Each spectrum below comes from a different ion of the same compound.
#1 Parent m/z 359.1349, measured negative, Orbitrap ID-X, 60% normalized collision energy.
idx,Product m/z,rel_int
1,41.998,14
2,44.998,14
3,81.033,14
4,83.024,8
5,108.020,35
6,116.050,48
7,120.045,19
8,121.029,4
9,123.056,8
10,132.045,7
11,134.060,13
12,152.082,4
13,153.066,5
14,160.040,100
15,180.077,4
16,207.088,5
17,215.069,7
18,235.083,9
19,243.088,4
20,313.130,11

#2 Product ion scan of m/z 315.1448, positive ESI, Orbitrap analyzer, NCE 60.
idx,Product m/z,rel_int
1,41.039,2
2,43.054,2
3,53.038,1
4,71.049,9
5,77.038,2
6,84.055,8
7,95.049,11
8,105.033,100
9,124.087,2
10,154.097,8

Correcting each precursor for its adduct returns 314.1367 from 359.1349 as [M+HCOO]-, 314.1375 from 315.1448 as [M+H]+.
Elemental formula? C16H18N4O3. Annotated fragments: from the [M+H]+ precursor, 154.097 C7H12N3O+; 105.033 C7H5O+; 84.055 C3H6N3+; 71.049 C4H7O+. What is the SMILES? O=C(CNC(=O)c1ccccc1)Nc1cnn(C2CCOC2)c1.
